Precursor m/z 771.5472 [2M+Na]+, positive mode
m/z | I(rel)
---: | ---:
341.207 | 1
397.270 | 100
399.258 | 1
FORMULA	C20H34N6O
SMILES	CCC(NC(=O)Nc1cc(C(C)(C)C)nn1C(C)(C)C)c1cnn(CC)c1
INSTRUMENT	Bruker timsTOF Pro 2
COLLISION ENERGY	40 eV
CCS	287.7
